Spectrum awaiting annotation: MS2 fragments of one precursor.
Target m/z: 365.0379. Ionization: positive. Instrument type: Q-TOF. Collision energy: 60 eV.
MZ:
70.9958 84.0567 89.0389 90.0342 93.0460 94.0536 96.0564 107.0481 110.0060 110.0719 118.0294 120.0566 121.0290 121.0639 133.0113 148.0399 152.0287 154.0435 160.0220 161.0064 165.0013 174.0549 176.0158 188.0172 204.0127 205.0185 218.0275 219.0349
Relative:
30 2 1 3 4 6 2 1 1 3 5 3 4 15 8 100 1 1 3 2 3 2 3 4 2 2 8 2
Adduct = [M+H]+
Fragments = 218.0275 C11H8NO2S+; 188.0172 C10H6NOS+; 160.0220 C9H6NS+; 121.0290 C7H5O2+
Formula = C14H12N4O4S2
Rdbe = 11
Groups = benzene ring; thiazole
Smiles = Cn1ncnc1S(=O)(=O)Cc1csc(-c2ccc3c(c2)OCO3)n1
Name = 5-{[2-(1,3-dioxaindan-5-yl)-1,3-thiazol-4-yl]methanesulfonyl}-1-methyl-1H-1,2,4-triazole
